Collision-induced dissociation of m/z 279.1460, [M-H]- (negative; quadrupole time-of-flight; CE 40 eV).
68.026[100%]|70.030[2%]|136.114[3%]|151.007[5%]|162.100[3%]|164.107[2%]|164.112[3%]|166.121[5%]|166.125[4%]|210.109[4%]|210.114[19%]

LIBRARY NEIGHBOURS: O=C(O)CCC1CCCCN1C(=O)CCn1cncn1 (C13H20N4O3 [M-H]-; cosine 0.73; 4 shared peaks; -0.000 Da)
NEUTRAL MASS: 280.1535
FORMULA: C13H20N4O3
FRAGMENTS: 210.114 C11H16NO3-, 166.125 C10H16NO-, 68.026 C2H2N3-
SMILES: O=C(O)CCC1CCCN(C(=O)CCn2cncn2)C1
